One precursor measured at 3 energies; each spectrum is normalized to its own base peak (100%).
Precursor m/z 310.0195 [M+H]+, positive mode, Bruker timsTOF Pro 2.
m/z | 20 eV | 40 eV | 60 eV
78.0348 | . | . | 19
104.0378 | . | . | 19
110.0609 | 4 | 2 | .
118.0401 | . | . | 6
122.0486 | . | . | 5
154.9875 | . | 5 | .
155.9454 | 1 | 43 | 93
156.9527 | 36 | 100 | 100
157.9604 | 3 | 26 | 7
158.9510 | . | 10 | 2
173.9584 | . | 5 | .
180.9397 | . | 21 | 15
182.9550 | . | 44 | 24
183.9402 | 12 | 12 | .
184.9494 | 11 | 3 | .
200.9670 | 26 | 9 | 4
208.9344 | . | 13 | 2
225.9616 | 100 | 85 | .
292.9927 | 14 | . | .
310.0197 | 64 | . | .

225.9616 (C7H5BrN3O+) dominates at low energy and 156.9527 (C5H4BrN+) at high energy.
fragments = 292.9927 C12H10BrN2O2+, 225.9616 C7H5BrN3O+, 208.9344 C7H2BrN2O+, 157.9604 C5H5BrN+, 156.9527 C5H4BrN+, 155.9454 C5H3BrN+, 104.0378 C6H4N2+, 78.0348 C5H4N+
formula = C12H12BrN3O2
name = 3-bromo-5-[3-(oxan-4-yl)-1,2,4-oxadiazol-5-yl]pyridine
smiles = C1COCCC1c1noc(-c2cncc(Br)c2)n1
